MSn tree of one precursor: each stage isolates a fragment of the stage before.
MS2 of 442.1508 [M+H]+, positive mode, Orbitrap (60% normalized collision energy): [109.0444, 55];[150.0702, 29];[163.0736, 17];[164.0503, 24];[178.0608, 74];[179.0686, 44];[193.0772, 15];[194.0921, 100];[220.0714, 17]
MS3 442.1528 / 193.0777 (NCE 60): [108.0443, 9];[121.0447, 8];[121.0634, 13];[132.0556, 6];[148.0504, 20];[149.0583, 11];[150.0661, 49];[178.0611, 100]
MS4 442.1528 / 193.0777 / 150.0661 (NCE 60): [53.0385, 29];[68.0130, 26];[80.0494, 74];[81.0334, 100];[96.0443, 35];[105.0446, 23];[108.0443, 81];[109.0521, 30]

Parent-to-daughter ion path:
C21H21FN5O5+, minus C11H11N3O4 gives C10H10FN2O+
{"formula": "C21H20FN5O5", "smiles": "COc1cc2nc(NC(=O)CN3C(=O)NC(C)(c4ccc(F)cc4)C3=O)[nH]c2cc1OC"}
